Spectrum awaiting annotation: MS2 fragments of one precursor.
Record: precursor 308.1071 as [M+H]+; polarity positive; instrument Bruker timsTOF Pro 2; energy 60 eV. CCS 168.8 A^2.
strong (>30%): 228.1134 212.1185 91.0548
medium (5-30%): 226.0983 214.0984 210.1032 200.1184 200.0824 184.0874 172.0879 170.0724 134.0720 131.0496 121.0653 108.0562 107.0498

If [M+H]+ is correct, the neutral compound is 308.1071 - 1.0073 = 307.0998 Da.
Considering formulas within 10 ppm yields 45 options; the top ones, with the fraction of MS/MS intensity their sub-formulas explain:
C9H12F3N7O2 -2.1 ppm, 100%
C14H17N3O3S +2.5 ppm, 100%
C12H14FN7S -5.6 ppm, 100%
C16H15F2NO3 -7.1 ppm, 100%
C16H18ClNO3 +7.5 ppm, 100%
Coverage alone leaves C14H17N3O3S and C9H12F3N7O2 tied. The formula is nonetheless C14H17N3O3S (+2.5 ppm, RDBE 8).
So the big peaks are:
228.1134 C13H14N3O+, loss of CH4O2S
212.1185 C13H14N3+, loss of CH4O3S
210.1032 C13H12N3+, loss of CH6O3S
134.0720 C7H8N3+, loss of C7H10O3S
91.0548 C7H7+, loss of C7H11N3O3S; benzyl/tropylium
Likely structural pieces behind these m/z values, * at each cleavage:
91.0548 *Cc1ccccc1*
Final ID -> COc1ccccc1Cc1nnc2n1CCS(=O)(=O)CC2 | C14H17N3O3S
